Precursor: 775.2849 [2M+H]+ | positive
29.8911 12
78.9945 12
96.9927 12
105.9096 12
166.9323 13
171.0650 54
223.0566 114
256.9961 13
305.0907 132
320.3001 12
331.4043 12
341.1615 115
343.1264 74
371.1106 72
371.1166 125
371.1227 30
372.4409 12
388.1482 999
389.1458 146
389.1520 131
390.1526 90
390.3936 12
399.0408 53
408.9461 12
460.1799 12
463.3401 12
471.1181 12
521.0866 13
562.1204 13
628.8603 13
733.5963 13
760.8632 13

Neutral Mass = 387.1394
Formula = C20H19F2N3O3
Groups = amide; benzene ring; pyrazole
Smiles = Cc1ccc(-n2[nH]c(C(=O)NCc3cccc(OCC(F)F)c3)cc2=O)cc1
Instrument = Bruker timsTOF Pro 2
Collision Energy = 40 eV
Ccs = 261.4
